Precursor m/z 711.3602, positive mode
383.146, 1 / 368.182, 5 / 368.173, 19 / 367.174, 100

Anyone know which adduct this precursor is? [2M+Na]+. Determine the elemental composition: C18H24N4O3. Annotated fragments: 367.174 C18H24N4NaO3+. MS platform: Bruker timsTOF Pro 2. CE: 40 eV. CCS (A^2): 262.4.
